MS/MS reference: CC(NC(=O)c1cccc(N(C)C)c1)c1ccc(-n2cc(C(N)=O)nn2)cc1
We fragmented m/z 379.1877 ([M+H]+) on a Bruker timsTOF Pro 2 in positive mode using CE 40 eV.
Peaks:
TALL at m/z 120.081 [C8H10N+]	144.082	170.061	187.088.
MEDIUM at m/z 115.055	117.070	118.065 [C8H8N+]	122.097 [C8H12N+]	134.061 [C8H8NO+]	142.066	143.073	146.061 [C9H8NO+]	148.076 [C9H10NO+]	150.079	159.092 [C10H11N2+]	163.087 [C9H11N2O+]	165.103 [C9H13N2O+].
SHORT at m/z 103.055 [C8H7+]	107.073 [C7H9N+]	128.050 [C9H6N+].
CCS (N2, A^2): 189.4
